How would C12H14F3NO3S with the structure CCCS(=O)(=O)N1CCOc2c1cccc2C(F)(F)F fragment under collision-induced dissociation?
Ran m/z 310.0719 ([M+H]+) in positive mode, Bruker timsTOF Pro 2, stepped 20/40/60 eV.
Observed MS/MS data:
weak (below 5%) at m/z 204.0093 / 213.0057 / 160.9868.
medium (5-30%) at m/z 188.0323 / 184.0035 / 202.0474 / 178.9782 / 203.9943.
strong (above 30% of base peak) at m/z 310.0728 / 203.0560 / 250.0150 / 290.0661.
